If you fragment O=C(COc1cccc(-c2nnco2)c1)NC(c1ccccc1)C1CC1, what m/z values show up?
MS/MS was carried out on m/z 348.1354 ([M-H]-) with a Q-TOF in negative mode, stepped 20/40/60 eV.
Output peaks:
- s [above 30% of base peak]: 161.0356 118.0299
- m [5-30%]: 348.1353 290.1309
- w [below 5%]: 247.1285
Ion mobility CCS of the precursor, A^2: 182.5
